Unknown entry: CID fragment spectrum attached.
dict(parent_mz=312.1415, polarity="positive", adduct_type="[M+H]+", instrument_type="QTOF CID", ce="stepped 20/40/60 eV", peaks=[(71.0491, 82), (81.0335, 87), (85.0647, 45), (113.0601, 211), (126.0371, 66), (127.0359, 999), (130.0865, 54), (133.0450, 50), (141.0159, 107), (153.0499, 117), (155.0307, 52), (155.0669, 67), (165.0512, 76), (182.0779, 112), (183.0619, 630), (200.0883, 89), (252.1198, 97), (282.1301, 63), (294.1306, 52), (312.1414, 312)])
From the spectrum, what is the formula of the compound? C16H19F2NO3
Structure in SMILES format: COC(=O)C(NC1CCOC1c1ccc(F)c(F)c1)C1CC1
